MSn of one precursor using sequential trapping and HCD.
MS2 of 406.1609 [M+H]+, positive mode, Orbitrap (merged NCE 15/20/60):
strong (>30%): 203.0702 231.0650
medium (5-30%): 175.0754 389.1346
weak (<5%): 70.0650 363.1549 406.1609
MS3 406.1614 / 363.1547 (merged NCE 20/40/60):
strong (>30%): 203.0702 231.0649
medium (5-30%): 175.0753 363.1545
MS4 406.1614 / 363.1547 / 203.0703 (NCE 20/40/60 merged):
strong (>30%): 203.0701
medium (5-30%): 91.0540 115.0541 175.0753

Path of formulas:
C19H24N3O7+, minus CHNO gives C18H23N2O6+, minus C6H12N2O3 gives C12H11O3+
Question: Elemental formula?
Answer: C19H23N3O7
Question: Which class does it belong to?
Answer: Amino acids, peptides, and analogues
Question: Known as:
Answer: EiM07-28518
Question: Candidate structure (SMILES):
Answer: C(CCCNC(N)=O)(NC(=O)Cc1c(C)c2c(O)cc(C)cc2oc1=O)C(=O)O
